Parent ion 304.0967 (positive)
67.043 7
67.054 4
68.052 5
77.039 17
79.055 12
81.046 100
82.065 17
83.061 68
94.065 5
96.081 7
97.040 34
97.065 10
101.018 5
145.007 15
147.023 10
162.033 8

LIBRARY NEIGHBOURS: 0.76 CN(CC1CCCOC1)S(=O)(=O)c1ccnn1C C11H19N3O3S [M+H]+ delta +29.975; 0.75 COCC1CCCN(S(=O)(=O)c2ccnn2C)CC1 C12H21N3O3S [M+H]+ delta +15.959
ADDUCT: [M+H]+
FORMULA: C11H17N3O5S
SMILES: Cn1nccc1S(=O)(=O)NC(C(=O)O)C1CCOCC1
INSTRUMENT: Bruker timsTOF Pro 2
COLLISION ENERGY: 60 eV
CCS: 166.7
